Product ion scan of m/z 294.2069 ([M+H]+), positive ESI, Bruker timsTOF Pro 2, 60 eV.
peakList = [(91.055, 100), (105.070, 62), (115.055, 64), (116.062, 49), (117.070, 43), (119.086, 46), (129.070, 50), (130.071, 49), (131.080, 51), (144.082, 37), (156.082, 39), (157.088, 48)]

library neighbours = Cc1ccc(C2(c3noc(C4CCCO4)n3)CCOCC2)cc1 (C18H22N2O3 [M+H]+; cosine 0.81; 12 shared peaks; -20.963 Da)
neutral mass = 293.1991
formula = C17H27NO3
smiles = COC(CN1CC(c2cc(C)ccc2C)OCC1C)OC
